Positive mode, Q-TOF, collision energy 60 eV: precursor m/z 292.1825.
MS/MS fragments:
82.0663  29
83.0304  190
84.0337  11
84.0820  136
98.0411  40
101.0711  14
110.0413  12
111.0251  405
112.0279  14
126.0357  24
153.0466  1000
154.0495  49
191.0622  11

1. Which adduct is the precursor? [M+H]+
2. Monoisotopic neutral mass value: 291.1747
3. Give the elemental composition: C16H22FN3O
4. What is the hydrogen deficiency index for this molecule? 7
5. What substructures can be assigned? tertiary amine; aniline nitrogen; benzene ring; piperidine; aryl fluoride
6. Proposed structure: CC(C)(C)N1CCC(Nc2nc3cc(F)ccc3o2)CC1
